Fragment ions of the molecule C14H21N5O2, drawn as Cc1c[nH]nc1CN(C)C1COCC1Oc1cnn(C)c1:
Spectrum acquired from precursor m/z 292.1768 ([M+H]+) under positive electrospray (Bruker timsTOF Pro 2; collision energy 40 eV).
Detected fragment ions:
95.062[999] = C5H7N2+ / 99.056[138] = C4H7N2O+ / 100.077[34] = C5H10NO+ / 111.056[34] = C5H7N2O+ / 125.072[24] = C6H9N2O+ / 198.124[94] = C9H16N3O2+
CCS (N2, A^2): 169.4
